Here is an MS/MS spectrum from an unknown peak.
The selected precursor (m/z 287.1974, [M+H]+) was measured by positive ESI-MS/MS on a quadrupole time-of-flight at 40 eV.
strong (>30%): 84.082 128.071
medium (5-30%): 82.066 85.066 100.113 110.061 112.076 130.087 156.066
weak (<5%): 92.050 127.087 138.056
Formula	C14H26N2O4
Smiles	C(=O)(NCC(CC)(CC)OC)N1CCC(C)(C(=O)O)C1
Name	1-[(2-ethyl-2-methoxybutyl)carbamoyl]-3-methylpyrrolidine-3-carboxylic acid
